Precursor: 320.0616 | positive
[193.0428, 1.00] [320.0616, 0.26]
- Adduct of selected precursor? [M+H]+
- Formula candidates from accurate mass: C15H14ClN3OS (-0.9 ppm), C13H10FN5O2S (+1.3 ppm), C12H12ClF2N3O3 (+2.5 ppm), C8H5F4N9O (-3.1 ppm); 33 CHNOPSFCl formulas within 5 ppm
- Which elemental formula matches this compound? C15H14ClN3OS
- Determine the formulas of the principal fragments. 193.0428 C9H9N2OS+
- Give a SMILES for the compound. Cc1sc2nc(CNc3ccccc3Cl)[nH]c(=O)c2c1C
- Which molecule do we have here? 2-[(2-chloroanilino)methyl]-5,6-dimethylthieno[2,3-d]pyrimidin-4(3H)-one
- Instrument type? Orbitrap ID-X
- Energy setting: NCE 20
